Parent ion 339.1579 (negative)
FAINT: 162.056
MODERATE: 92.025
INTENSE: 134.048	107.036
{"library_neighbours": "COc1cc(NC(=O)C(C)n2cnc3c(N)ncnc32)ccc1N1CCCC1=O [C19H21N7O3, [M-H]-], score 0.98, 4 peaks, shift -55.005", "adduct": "[M-H]-", "neutral_mass": "340.1648", "candidate_formulas": "C17H20N6O2 (+1.2 ppm), C9H21F5N6O2 (+1.7 ppm), C14H24N6O2S (-8.7 ppm), C17H25FN2O2S (+9.1 ppm); 47 CHNOPSFCl formulas within 10 ppm", "formula": "C17H20N6O2", "diagnostic_ions": "134.048 = deprotonated adenine", "smiles": "COc1c(C)ccc(NC(=O)C(C)n2cnc3c(N)ncnc32)c1C", "instrument": "Bruker timsTOF Pro 2", "collision_energy": "60 eV", "ccs": "187.6"}
